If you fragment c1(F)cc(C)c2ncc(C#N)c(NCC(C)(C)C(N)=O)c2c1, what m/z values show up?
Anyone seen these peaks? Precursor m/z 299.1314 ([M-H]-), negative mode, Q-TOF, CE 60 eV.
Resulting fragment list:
159.0347|37
165.0459|136 [C11H5N2-]
180.0559|47 [C11H6N3-]
185.0379|33
185.0504|46 [C11H6FN2-]
198.0476|36 [C11H5FN3-]
199.0555|632
200.0633|999 [C11H7FN3-]
